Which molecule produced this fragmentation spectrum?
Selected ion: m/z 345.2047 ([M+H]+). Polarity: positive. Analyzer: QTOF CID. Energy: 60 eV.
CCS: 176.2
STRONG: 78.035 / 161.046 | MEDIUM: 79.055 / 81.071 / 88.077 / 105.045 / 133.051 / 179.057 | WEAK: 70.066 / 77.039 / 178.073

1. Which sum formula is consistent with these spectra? C17H24N6O2
2. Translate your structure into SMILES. Cn1nnc2c(C(=O)N3CCC(C)(N4CCOCC4)CC3)ccnc21
